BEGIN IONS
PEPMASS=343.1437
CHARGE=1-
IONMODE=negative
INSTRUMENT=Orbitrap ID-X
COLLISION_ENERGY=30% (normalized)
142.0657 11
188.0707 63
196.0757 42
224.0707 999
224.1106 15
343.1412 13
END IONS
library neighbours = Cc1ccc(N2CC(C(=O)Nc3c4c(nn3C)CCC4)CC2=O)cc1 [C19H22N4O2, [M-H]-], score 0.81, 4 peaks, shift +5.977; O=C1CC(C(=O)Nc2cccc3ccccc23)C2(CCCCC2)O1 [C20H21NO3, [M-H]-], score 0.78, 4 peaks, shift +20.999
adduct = [M-H]-
neutral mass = 344.1525
formula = C22H20N2O2
fragments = 224.0707 C14H10NO2-, 196.0757 C13H10NO-, 188.0707 C11H10NO2-
rdbe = 14
smiles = c1cc2ccccc2cc1NC(=O)C1CC(=O)N(c2ccccc2C)C1
